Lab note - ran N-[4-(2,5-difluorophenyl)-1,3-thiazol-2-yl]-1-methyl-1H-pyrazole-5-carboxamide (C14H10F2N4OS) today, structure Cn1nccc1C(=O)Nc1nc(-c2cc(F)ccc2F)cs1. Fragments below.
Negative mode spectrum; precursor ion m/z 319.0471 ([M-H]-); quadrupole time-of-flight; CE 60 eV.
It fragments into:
149.047(100)
168.993(49)
190.001(21)
81.045(17)
145.020(6)
162.988(5)
148.986(3)
